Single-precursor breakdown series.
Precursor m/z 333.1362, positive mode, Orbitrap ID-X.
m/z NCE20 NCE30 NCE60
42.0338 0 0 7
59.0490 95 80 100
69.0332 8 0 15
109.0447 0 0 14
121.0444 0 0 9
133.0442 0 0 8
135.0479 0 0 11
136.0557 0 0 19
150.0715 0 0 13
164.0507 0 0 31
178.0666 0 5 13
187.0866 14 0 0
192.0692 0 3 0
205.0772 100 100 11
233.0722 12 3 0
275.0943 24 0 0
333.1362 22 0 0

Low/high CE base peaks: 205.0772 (C11H10FN2O+) / 59.0490 (C3H7O+).
Note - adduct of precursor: [M+H]+. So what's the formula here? C16H17FN4O3. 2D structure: COC(C)c1noc(COc2ccc(F)cc2-c2ccnn2C)n1.
